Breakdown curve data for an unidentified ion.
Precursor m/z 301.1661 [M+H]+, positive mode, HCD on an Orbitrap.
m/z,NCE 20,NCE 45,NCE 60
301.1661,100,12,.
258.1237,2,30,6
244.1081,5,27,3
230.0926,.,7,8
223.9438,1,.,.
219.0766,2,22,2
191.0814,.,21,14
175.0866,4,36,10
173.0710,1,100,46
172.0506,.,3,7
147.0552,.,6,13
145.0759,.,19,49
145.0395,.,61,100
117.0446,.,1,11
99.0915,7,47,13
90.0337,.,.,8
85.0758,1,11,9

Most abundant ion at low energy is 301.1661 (C16H21N4O2+); at high energy it is 145.0395 (C8H5N2O+).
fragments	258.1237 C14H16N3O2+; 244.1081 C13H14N3O2+; 175.0866 C10H11N2O+; 173.0710 C10H9N2O+; 147.0552 C8H7N2O+; 145.0759 C9H9N2+; 145.0395 C8H5N2O+; 117.0446 C7H5N2+
formula	C16H20N4O2
smiles	c12ccccc1nc(C(=O)N1CCN(C)CC1)c(=O)n2CC
name	1-ETHYL-3-(4-METHYLPIPERAZINE-1-CARBONYL)-1,2-DIHYDROQUINOXALIN-2-ONE
